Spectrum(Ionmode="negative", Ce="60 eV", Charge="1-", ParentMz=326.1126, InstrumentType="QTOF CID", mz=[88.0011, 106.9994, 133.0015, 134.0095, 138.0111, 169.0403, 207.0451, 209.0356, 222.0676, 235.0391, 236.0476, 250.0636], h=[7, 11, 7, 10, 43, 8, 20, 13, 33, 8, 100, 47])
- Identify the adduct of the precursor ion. [M-H]-
- Neutral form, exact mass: 327.1195
- Proposed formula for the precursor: C15H15F3N3O2-
- Main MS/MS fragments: 222.0676 C13H8N3O-; 138.0111 C5HFN3O-; 134.0095 C4HF3N2-; 133.0015 C4F3N2-
- formula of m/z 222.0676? C13H8N3O-
- Which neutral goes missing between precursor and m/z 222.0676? C2H7F3O
- Anyone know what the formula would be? C15H16F3N3O2
- Ring/double-bond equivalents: 8
- Which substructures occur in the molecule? amide, methoxy, benzene ring, imidazole, trifluoromethyl
- Exam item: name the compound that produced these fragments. N-[(1S)-1-(2-methoxy-5-methylphenyl)ethyl]-5-(trifluoromethyl)-1H-imidazole-4-carboxamide
- What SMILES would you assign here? COc1ccc(C)cc1C(C)NC(=O)c1nc[nH]c1C(F)(F)F
